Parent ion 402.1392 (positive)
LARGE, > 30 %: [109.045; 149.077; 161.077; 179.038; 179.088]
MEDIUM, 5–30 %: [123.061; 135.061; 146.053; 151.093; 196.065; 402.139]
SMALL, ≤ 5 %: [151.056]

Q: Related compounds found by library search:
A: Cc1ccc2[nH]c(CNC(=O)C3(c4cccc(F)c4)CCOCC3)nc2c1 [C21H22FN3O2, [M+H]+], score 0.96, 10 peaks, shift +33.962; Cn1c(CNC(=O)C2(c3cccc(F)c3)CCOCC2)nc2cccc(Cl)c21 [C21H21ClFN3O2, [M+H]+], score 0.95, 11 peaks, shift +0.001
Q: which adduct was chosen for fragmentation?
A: [M+H]+
Q: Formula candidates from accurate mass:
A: C21H21ClFN3O2 (+3.2 ppm), C19H15N9O2 (-7.3 ppm), C14H27NO10S (-9.1 ppm); 138 CHNOPSFCl formulas within 10 ppm
Q: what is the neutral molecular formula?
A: C21H21ClFN3O2
Q: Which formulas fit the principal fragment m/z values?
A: 179.088 C11H12FO+, 161.077 C11H10F+, 149.077 C10H10F+
Q: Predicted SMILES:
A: Cn1c(CNC(=O)C2(c3cccc(F)c3)CCOCC2)nc2cc(Cl)ccc21
Q: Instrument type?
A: Bruker timsTOF Pro 2
Q: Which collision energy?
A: 40 eV
Q: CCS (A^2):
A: 194.9
